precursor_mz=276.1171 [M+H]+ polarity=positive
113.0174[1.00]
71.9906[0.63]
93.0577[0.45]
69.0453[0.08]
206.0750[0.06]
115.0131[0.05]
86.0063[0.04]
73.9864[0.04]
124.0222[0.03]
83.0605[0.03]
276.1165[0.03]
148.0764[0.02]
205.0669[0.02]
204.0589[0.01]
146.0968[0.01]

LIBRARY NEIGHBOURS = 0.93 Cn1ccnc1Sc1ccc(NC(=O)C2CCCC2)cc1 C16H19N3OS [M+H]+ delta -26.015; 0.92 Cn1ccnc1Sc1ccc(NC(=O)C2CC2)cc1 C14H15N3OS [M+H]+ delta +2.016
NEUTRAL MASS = 275.1092
CANDIDATE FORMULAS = C14H17N3OS (+2.1 ppm), C11H15F6N (-3.8 ppm), C12H22NO2PS (-3.9 ppm), C6H13F4N7O (-7.1 ppm); 25 CHNOPSFCl formulas within 10 ppm
FORMULA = C14H17N3OS
FRAGMENTS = 206.0750 C10H12N3S+; 124.0222 C6H6NS+; 113.0174 C4H5N2S+; 93.0577 C6H7N+; 83.0605 C4H7N2+; 69.0453 C3H5N2+
NAME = 2-methyl-N-{4-[(1-methyl-1H-imidazol-2-yl)sulfanyl]phenyl}propanamide
SMILES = c1cc(Sc2nccn2C)ccc1NC(=O)C(C)C
INSTRUMENT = Bruker timsTOF Pro 2
COLLISION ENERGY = 40 eV
CCS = 169.8
